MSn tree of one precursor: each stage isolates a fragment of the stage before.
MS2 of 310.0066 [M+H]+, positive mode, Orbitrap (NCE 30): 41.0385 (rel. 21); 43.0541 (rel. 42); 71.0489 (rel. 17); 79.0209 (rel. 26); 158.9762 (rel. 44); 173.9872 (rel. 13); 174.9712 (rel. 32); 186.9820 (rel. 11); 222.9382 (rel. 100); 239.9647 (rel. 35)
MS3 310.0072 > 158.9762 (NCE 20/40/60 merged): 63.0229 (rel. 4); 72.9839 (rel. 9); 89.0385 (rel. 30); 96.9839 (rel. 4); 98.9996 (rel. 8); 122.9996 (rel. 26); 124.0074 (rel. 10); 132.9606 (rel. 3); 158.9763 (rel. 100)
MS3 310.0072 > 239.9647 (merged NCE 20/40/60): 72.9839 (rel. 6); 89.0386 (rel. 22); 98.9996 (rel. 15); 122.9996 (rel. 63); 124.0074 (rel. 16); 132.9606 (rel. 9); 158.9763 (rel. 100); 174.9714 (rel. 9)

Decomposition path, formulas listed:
C11H14Cl2NO3S+ -(C4H9NO3S)-> C7H5Cl2+
C11H14Cl2NO3S+ -(C4H6O)-> C7H8Cl2NO2S+
Question: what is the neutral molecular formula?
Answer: C11H13Cl2NO3S
Question: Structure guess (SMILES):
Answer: Cc1ccc(Cl)c(S(=O)(=O)NC(=O)C(C)C)c1Cl
